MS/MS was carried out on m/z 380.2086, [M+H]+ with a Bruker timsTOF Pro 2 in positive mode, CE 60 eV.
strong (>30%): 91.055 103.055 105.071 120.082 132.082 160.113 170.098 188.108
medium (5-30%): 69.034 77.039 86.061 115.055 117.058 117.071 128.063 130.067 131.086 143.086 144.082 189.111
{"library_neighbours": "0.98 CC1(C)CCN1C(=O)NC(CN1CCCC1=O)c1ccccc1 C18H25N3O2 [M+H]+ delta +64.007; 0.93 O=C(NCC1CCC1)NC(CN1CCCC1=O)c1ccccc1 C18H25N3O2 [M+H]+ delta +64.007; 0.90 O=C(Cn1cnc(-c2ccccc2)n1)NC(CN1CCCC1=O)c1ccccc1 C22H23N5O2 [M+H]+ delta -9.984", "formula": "C21H25N5O2", "precursor_ion": "C21H26N5O2+", "fragments": "188.108 C12H14NO+, 170.098 C12H12N+, 160.113 C11H14N+, 120.082 C8H10N+, 91.055 C7H7+", "diagnostic_ions": "91.055 = benzyl/tropylium", "smiles": "Cc1c(-c2cc(CNC(CN3CCCC3=O)c3ccccc3)on2)cnn1C"}
